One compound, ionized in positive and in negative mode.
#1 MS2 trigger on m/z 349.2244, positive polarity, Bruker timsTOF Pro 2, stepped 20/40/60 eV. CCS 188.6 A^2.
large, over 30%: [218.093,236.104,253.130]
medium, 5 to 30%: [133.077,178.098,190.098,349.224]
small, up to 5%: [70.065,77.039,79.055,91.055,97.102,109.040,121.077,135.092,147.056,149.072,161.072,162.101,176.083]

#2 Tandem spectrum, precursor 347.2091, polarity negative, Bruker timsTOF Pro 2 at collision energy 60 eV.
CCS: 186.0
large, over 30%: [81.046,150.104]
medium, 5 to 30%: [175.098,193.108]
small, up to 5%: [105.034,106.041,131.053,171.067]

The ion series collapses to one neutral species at 348.2171 from 349.2244 as [M+H]+, 348.2164 from 347.2091 as [M-H]-.
1. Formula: C18H28N4O3
2. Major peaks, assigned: from the [M-H]- precursor, 193.108 C9H13N4O-, 175.098 C9H11N4-, 150.104 C8H12N3-, 81.046 C4H5N2-
3. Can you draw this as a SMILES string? CC1CCCC(OCC(=O)N2CCCC(c3cc(C(N)=O)[nH]n3)C2)C1
4. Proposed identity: 3-(1-{2-[(3-methylcyclohexyl)oxy]acetyl}piperidin-3-yl)-1H-pyrazole-5-carboxamide
